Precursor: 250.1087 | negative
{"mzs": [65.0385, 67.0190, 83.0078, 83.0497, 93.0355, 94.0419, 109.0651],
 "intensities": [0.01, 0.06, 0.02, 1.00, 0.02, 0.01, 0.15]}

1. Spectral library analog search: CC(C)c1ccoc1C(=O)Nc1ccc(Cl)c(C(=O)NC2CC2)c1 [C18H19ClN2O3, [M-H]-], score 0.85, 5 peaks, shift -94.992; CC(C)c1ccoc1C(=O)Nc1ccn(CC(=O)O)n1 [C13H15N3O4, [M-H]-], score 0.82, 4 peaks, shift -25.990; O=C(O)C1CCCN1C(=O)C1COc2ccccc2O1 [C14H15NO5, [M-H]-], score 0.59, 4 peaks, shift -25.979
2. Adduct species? [M-H]-
3. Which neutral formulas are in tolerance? C13H17NO4 (+0.9 ppm), C7H18N5O3P (+5.0 ppm), C14H18FNS (+6.3 ppm), C11H14FN5O (-9.0 ppm); 9 CHNOPSFCl formulas within 10 ppm
4. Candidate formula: C13H17NO4
5. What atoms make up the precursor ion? C13H16NO4-
6. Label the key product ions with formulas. 109.0651 C7H9O-; 83.0497 C5H7O-; 67.0190 C4H3O-
7. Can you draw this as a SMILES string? CC(C)c1ccoc1C(=O)NC1CC(C(=O)O)C1
8. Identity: (1s,3s)-3-[3-(propan-2-yl)furan-2-amido]cyclobutane-1-carboxylic acid
9. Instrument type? Bruker timsTOF Pro 2
10. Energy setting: 60 eV
11. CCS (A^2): 163.7
